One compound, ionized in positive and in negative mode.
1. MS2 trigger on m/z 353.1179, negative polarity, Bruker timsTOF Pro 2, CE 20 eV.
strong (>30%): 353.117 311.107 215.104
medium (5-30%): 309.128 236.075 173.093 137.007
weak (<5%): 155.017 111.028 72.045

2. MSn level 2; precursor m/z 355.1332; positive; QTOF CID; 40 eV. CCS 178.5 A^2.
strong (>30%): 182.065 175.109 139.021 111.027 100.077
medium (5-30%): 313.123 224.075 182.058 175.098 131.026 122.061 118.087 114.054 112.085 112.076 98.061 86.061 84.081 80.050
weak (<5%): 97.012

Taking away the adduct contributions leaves 354.1252 from 353.1179 as [M-H]-; 354.1259 from 355.1332 as [M+H]+.
Which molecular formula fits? C16H22N2O5S
Major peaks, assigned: from the [M-H]- precursor, 311.107 C14H19N2O4S-, 309.128 C15H21N2O3S-, 236.075 C12H14NO2S-, 215.104 C9H15N2O4-, 173.093 C7H13N2O3-
Output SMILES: CC(=O)N(CC(=O)O)CC1CN(C(=O)Cc2ccc(C)s2)CCO1
